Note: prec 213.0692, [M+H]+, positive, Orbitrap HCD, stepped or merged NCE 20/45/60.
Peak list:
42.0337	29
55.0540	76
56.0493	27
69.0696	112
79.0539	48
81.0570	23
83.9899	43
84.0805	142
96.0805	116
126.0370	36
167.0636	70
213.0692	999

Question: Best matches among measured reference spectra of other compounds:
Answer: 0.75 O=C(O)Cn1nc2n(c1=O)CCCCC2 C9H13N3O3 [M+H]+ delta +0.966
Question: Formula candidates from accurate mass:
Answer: C9H12N2O2S (-0.1 ppm), C8H14ClFO3 (+1.8 ppm), C9H9F5 (-2.4 ppm), C17H8 (-3.2 ppm), C6H10F2N2O4 (+5.0 ppm); 7 CHNOPSFCl formulas within 5 ppm
Question: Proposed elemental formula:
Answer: C9H12N2O2S
Question: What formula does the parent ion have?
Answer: C9H13N2O2S+
Question: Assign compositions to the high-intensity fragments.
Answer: 167.0636 C8H11N2S+, 84.0805 C5H10N+, 83.9899 C3H2NS+, 69.0696 C5H9+, 55.0540 C4H7+
Question: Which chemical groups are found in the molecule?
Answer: carboxylic acid; piperidine; thiazole
Question: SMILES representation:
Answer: O=C(O)c1csc(N2CCCCC2)n1
